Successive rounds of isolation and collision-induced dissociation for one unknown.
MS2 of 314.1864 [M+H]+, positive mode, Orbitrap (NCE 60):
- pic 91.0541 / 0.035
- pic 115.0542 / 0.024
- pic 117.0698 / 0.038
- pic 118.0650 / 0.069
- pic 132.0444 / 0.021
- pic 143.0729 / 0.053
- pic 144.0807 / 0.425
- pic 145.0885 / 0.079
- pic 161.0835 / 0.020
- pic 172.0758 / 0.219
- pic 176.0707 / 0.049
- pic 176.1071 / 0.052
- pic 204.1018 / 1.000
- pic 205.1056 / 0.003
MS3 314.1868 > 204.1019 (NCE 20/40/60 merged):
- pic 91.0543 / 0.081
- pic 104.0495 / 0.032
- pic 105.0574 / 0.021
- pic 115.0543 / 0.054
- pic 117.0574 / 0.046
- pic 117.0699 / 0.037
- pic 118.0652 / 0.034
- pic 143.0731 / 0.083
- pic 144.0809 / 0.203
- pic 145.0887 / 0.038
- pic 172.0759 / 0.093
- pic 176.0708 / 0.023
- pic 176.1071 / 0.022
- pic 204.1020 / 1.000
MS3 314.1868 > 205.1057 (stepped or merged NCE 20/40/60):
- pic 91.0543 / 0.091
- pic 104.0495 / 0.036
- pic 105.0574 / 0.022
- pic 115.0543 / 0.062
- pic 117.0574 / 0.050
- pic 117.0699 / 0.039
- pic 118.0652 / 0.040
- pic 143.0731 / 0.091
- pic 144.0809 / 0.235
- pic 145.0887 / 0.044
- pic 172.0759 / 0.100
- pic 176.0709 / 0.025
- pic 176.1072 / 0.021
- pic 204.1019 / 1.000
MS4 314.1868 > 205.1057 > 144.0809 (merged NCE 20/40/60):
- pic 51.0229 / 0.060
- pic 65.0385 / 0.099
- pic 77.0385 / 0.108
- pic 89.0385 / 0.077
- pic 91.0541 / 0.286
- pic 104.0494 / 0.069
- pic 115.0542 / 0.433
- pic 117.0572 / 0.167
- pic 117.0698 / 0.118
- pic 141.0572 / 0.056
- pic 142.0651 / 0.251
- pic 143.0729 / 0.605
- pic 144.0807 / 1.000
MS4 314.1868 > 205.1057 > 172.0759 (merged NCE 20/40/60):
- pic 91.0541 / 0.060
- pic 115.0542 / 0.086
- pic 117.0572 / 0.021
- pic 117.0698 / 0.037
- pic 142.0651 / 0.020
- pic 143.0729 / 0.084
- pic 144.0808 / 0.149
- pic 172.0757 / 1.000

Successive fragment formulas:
C18H24N3O2+ -(C6H10N2)-> C12H14NO2+
FORMULA: C18H23N3O2
SMILES: COC1CCN(c2ccc(C(=O)NCCn3cccc3)cc2)C1
NAME: N-(2-(1H-pyrrol-1-yl)ethyl)-4-(3-methoxypyrrolidin-1-yl)benzamide
